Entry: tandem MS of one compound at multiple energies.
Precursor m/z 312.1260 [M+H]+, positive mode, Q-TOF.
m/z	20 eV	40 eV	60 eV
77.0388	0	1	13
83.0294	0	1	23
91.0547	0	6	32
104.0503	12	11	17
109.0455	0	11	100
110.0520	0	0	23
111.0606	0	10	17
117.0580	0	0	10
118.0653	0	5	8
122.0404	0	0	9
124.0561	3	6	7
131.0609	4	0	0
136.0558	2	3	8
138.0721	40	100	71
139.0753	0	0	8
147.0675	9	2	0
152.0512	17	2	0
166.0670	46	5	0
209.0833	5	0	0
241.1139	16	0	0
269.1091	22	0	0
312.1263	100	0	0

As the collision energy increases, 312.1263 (C16H15FN5O+) gives way to 109.0455 (C7H6F+) as the dominant ion.
FRAGMENTS	166.0670 C9H9FNO+, 152.0512 C8H7FNO+, 138.0721 C8H9FN+, 111.0606 C7H8F+, 109.0455 C7H6F+, 91.0547 C7H7+, 77.0388 C6H5+
FORMULA	C16H14FN5O
SMILES	Cc1ccc(F)cc1NC(=O)Cn1nnc(-c2ccccc2)n1
